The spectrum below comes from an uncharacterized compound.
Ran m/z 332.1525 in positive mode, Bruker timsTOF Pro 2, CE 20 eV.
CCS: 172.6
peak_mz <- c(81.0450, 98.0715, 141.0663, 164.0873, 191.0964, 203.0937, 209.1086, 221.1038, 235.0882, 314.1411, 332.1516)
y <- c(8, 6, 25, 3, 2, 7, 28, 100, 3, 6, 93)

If [M+H]+ is correct, the neutral compound is 332.1525 - 1.0073 = 331.1452 Da.
Mass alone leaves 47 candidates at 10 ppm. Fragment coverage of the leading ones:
C13H19F2N5O3 -1.1 ppm, 98%
C16H18FN5O2 +2.3 ppm, 100%
C14H23FN3O3P -2.7 ppm, 100%
Coverage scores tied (C16H18FN5O2, C14H23FN3O3P); formula set to C16H18FN5O2 (+2.3 ppm, RDBE 10).
Interpreting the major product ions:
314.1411 C16H17FN5O+, loss of water (H2O)
235.0882 C12H12FN2O2+, loss of C4H7N3
221.1038 C10H13N4O2+, loss of C6H6FN
209.1086 C11H14FN2O+, loss of C5H5N3O
141.0663 C6H9N2O2+, loss of C10H10FN3
98.0715 C4H8N3+, loss of C12H11FN2O2
81.0450 C4H5N2+, loss of C12H14FN3O2
The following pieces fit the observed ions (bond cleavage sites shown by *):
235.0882 *C(=O)NC1CCCN(c2cccc(F)c2)C1=O
221.1038 *CCCC(NC(=O)NCc1cc[nH]n1)C(*)=O
209.1086 *NC1CCCN(c2cccc(F)c2)C1=O
141.0663 *C(=O)NC1CCCN(*)C1=O
What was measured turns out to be O=C(NCc1cc[nH]n1)NC1CCCN(c2cccc(F)c2)C1=O, i.e. C16H18FN5O2.
Positional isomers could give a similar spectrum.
